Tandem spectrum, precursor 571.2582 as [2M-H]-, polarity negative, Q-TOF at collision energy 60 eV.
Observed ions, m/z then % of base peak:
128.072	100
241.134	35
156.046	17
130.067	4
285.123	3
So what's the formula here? C16H18N2O3
Best-matching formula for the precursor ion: C32H35N4O6-
What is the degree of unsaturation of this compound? 9
What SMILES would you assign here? O=C(O)CC1CCCN1C(=O)Cc1c[nH]c2ccccc12
Proper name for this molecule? 2-{1-[2-(1H-indol-3-yl)acetyl]pyrrolidin-2-yl}acetic acid
